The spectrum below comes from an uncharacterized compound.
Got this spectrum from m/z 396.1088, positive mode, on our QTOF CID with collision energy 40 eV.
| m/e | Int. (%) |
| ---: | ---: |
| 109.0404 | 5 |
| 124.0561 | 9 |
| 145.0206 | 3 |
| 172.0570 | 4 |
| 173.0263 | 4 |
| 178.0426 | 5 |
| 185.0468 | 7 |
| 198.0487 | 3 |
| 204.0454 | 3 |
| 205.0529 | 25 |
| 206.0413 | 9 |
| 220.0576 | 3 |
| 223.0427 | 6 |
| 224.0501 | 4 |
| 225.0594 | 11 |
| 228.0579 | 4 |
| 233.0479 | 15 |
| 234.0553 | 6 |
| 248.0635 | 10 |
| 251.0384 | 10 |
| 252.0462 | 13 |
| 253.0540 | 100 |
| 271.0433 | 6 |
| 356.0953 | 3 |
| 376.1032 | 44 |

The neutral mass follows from [M+H]+ as 396.1088 - 1.0073 = 395.1015 Da.
Note: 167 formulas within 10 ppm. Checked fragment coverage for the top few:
C13H15FN9O3P -1.1 ppm, 99%
C18H17F3N3O2P +1.2 ppm, 100%
C17H13F4N5O2 +2.5 ppm, 99%
Rather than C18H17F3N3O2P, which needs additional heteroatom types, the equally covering C17H13F4N5O2 is selected (+2.5 ppm, RDBE 12).
Given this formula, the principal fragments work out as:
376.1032 C17H13F3N5O2+, loss of hydrogen fluoride (FH)
271.0433 C10H6F3N4O2+, loss of C7H8FN
253.0540 C10H7F2N4O2+, loss of C7H7F2N
251.0384 C10H5F2N4O2+, loss of C7H9F2N
248.0635 C12H8F2N3O+, loss of C5H6F2N2O
233.0479 C10H6FN4O2+, loss of C7H8F3N
124.0561 C7H7FN+, loss of C10H7F3N4O2
The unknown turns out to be N-(4-fluorophenyl)-1-(6-methoxypyridazin-3-yl)-N-methyl-5-(trifluoromethyl)-1H-pyrazole-4-carboxamide; its formula is C17H13F4N5O2 and its SMILES is COc1ccc(-n2ncc(C(=O)N(C)c3ccc(F)cc3)c2C(F)(F)F)nn1.
